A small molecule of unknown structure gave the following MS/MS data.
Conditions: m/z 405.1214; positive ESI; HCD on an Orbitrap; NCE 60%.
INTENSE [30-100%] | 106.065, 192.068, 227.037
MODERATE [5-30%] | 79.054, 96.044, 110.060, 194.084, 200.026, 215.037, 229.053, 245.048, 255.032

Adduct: [M+H]+
Precursor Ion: C21H18ClN6O+
Fragments: 106.065 C7H8N+; 79.054 C6H7+
Formula: C21H17ClN6O
Rdbe: 16
Smiles: CC(NC(=O)c1nnn(-c2ccccc2Cl)c1-c1ccccn1)c1cccnc1
